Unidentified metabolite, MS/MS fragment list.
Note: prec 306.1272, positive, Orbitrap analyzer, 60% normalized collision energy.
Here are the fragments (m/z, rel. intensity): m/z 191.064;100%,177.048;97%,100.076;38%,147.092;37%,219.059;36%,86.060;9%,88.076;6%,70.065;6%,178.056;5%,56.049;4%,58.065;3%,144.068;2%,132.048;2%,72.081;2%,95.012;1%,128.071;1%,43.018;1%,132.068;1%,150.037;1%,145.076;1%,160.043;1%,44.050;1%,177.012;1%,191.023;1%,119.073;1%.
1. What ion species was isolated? [M+H]+
2. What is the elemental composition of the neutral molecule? C15H19N3O2S
3. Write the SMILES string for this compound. [nH]1c(SCC(=O)N2CCOCC2)nc2c(C)c(C)ccc12
